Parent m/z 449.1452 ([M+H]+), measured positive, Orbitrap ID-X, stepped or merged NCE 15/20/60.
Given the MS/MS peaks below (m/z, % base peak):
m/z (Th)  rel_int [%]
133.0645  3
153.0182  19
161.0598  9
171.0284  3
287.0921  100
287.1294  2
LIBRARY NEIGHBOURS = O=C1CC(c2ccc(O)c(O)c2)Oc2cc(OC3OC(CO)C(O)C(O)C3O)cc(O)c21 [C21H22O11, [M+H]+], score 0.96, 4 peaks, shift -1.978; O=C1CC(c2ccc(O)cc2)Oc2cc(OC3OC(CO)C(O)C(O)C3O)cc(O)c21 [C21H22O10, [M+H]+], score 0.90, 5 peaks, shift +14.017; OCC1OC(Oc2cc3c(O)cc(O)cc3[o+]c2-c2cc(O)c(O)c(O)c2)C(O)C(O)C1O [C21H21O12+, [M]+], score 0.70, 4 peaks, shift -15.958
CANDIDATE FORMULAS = C14H28ClF2N6O2PS (-2.1 ppm), C22H24O10 (+2.2 ppm), C31H22ClF (-3.3 ppm), C21H25N2O7P (-4.5 ppm); 140 CHNOPSFCl formulas within 5 ppm
FORMULA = C22H24O10
FRAGMENTS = 287.0921 C16H15O5+; 161.0598 C10H9O2+; 153.0182 C7H5O4+; 133.0645 C9H9O+
CLASS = Phenylpropanoids and polyketides > Flavonoids > Flavonoid glycosides
GROUPS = ketone, phenol, alcohol, methoxy, glycoside, benzene ring
NAME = Isosakuranin
SMILES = COc1ccc(C2CC(=O)c3c(O)cc(OC4OC(CO)C(O)C(O)C4O)cc3O2)cc1
